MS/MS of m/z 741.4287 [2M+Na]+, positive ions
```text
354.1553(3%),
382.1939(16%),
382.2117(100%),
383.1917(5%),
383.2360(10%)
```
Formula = C20H29N3O3
Instrument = Bruker timsTOF Pro 2
Collision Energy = 20 eV
